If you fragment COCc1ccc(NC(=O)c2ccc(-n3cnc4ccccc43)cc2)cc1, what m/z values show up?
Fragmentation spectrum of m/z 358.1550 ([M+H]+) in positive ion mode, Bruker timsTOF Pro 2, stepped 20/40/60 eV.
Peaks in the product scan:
106.0660 [7%] / 166.0664 [4%] / 192.0691 [4%] / 193.0768 [30%] / 194.0846 [76%] / 221.0716 [59%] / 327.1366 [2%] / 358.1559 [100%]
Collision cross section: 201.3
